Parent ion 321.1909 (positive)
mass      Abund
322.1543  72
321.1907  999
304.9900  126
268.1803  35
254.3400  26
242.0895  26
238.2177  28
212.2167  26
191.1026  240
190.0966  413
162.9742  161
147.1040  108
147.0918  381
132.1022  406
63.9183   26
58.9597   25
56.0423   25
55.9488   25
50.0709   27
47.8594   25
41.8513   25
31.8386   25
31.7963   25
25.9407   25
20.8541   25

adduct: [M+H]+
candidate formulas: C16H32O2S2 (-2.3 ppm), C16H24N4O3 (-3.8 ppm), C14H29N2O4P (-9.0 ppm); 21 CHNOPSFCl formulas within 10 ppm
formula: C16H24N4O3
precursor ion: C16H25N4O3+
rdbe: 7
smiles: COCC1CC(O)CN1C(=O)NC1CCc2nc(C)ncc2C1
instrument: Bruker timsTOF Pro 2
collision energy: stepped 20/40/60 eV
ccs: 245.8
